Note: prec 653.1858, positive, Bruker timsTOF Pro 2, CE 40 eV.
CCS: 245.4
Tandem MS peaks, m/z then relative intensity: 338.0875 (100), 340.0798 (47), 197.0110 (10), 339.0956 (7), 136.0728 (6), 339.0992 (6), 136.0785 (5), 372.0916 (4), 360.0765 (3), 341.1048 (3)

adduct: [2M+Na]+
neutral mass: 315.0986
formula: C13H18ClN3O4
fragments: 338.0875 C13H18ClN3NaO4+, 136.0728 C6H11NNaO+
groups: carboxylic acid; amide; methoxy; pyrrolidine; pyrazole; aryl chloride
smiles: c1(C)c(Cl)c(C(=O)N2CCCC2(COC)C(=O)O)nn1C
name: 1-(4-chloro-1,5-dimethyl-1H-pyrazole-3-carbonyl)-2-(methoxymethyl)pyrrolidine-2-carboxylic acid
